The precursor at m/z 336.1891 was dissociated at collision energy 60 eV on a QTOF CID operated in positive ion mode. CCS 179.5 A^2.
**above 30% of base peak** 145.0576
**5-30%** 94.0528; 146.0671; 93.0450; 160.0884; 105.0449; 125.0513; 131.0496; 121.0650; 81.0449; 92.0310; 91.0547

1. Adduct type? [M+H]+
2. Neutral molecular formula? C18H23F2N3O
3. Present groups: methoxy; secondary amine; benzene ring; pyrazole
4. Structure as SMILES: COc1ccc2c(c1)CCCC2CNCc1cnn(CC(F)F)c1
